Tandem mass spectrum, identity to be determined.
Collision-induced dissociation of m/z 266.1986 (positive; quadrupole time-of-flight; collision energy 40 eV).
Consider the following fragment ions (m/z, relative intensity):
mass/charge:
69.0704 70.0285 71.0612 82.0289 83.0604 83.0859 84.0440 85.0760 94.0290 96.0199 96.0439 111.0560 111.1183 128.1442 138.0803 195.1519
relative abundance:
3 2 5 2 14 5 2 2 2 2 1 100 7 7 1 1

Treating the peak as [M+H]+ leaves a neutral of 266.1986 - 1.0073 = 265.1913 Da.
10 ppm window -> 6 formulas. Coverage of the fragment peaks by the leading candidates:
C10H24FN5O2 -0.3 ppm, 85%
C11H28N3O2P -2.2 ppm, 19%
C13H23N5O +4.0 ppm, 99%
Given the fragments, C13H23N5O is the most plausible formula (+4.0 ppm; RDBE 5).
Annotated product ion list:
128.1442 C8H18N+, loss of C5H6N4O
111.1183 C8H15+, loss of C5H9N5O
83.0859 C6H11+, loss of C7H13N5O
Rough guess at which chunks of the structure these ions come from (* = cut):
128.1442 *NCCC1CCCCC1
111.1183 *CCC1CCCCC1
83.0859 *C1CCCCC1
Matched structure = 1-(2-aminoethyl)-N-(2-cyclohexylethyl)-1H-1,2,3-triazole-4-carboxamide, C13H23N5O, NCCn1cc(C(=O)NCCC2CCCCC2)nn1
